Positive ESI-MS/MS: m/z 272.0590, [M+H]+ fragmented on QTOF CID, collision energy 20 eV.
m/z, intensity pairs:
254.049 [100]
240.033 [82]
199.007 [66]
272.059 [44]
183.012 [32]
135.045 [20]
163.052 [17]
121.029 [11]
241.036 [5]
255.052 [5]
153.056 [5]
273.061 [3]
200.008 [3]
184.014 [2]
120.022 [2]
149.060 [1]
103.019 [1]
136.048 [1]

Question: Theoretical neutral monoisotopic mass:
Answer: 271.0514
Question: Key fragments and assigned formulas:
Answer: 254.049 C11H12NO4S+; 240.033 C10H10NO4S+; 199.007 C8H7O4S+; 183.012 C8H7O3S+; 135.045 C8H7O2+; 121.029 C7H5O2+
Question: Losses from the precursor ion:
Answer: H2O (water) to 254.049; CH4O (methanol) to 240.033
Question: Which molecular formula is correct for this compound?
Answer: C11H13NO5S
Question: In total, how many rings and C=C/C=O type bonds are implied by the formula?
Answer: 6
Question: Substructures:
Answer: ester; amide; methoxy; benzene ring
Question: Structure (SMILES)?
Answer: CNC(=O)CS(=O)(=O)c1ccc(C(=O)OC)cc1
